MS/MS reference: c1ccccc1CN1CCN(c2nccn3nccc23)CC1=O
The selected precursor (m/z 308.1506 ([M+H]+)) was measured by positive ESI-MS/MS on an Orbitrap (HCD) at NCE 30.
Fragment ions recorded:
mass | Abund (%)
--- | ---
91.054 | 90
105.070 | 3
134.096 | 100
161.082 | 6
175.061 | 5
175.098 | 4
280.156 | 3
308.151 | 13
